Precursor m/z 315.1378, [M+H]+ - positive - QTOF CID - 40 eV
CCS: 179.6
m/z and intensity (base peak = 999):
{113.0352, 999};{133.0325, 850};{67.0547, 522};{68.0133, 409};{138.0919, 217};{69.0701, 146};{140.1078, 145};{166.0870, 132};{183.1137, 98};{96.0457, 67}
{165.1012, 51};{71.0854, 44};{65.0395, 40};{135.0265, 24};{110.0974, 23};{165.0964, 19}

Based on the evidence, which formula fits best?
C14H22N2O4S
Proposed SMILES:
CCC(CC)c1cc(C(=O)NC2CCS(=O)(=O)CC2)on1
